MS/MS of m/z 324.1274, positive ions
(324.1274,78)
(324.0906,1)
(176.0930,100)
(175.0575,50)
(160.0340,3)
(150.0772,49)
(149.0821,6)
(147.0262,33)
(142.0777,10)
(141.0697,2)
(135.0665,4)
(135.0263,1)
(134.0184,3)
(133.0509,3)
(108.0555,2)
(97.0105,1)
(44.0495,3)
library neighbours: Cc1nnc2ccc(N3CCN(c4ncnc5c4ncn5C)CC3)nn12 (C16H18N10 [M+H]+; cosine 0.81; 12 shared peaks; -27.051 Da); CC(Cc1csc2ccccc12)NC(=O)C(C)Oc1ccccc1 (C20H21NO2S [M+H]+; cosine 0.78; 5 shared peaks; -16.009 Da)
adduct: [M+H]+
neutral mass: 323.1205
formula: C17H17N5S
smiles: CC(Cc1csc2ccccc12)Nc1ncnc2c1ncn2C
instrument: Orbitrap ID-X
collision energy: NCE 15/20/30/60 merged
